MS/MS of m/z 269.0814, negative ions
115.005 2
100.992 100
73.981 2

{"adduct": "[M-H]-", "neutral_mass": "270.0884", "formula": "C11H15ClN4O2", "fragments": "100.992 C3H2ClN2-", "smiles": "O=C(Cn1cc(Cl)cn1)NCC(=O)N1CCCC1", "instrument": "Bruker timsTOF Pro 2", "collision_energy": "40 eV", "ccs": "162.2"}
